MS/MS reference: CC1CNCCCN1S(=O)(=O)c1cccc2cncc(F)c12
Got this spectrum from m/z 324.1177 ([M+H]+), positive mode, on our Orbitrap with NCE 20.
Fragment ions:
**S (30-100%)** 324.1173
**M (5-30%)** 72.0803
**W (0-5%)** 253.0436; 99.0911
